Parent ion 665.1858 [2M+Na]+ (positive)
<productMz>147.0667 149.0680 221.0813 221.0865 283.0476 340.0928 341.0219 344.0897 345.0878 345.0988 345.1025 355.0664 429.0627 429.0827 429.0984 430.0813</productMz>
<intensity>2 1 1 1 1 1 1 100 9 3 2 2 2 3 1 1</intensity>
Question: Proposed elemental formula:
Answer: C14H15F4NO3
Question: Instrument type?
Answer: Bruker timsTOF Pro 2
Question: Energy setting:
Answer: stepped 20/40/60 eV
Question: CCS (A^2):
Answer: 226.6
